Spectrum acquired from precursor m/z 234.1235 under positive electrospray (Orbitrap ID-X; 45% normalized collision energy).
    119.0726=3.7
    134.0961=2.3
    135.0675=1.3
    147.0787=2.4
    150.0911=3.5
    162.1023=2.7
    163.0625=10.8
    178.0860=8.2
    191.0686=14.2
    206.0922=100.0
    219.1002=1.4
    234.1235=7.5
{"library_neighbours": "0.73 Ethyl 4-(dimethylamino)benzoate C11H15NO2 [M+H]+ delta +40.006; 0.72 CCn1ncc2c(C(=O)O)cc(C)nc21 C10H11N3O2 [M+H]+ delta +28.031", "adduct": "[M+H]+", "formula": "C12H15N3O2", "smiles": "CCc1cc(C(=O)O)c2c(C)nn(CC)c2n1"}
